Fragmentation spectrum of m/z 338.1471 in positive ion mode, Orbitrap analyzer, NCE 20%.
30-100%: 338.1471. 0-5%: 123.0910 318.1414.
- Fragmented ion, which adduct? [M+H]+
- Mass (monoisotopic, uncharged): 337.1402
- Which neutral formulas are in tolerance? C16H29Cl2NS (+0.1 ppm), C17H18F3N3O (-1.1 ppm), C20H17F2N3 (+2.3 ppm), C12H24FN5OS2 (-2.4 ppm), C14H19N5O5 (+3.6 ppm); 22 CHNOPSFCl formulas within 5 ppm
- Molecular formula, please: C17H18F3N3O
- Groups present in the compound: amide, benzene ring, imidazole, trifluoromethyl
- Which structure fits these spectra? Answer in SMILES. Cc1nccn1CC1CN(C(=O)Cc2cccc(C(F)(F)F)c2)C1
